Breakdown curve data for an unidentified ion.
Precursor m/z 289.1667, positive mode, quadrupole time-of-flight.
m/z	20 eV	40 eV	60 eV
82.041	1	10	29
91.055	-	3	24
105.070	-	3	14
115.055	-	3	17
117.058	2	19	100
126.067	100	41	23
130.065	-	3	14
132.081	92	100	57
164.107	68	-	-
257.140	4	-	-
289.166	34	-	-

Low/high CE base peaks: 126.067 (C5H8N3O+) / 117.058 (C8H7N+).
Question: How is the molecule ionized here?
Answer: [M+H]+
Question: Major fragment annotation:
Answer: 164.107 C10H14NO+, 132.081 C9H10N+, 130.065 C9H8N+, 126.067 C5H8N3O+, 117.058 C8H7N+, 115.055 C9H7+, 105.070 C8H9+, 91.055 C7H7+
Question: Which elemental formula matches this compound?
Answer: C15H20N4O2
Question: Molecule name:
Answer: 2-(2-methoxyethyl)-N-({5H,6H,8H-[1,2,4]triazolo[3,4-c][1,4]oxazin-3-yl}methyl)aniline
Question: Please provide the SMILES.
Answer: COCCc1ccccc1NCc1nnc2n1CCOC2
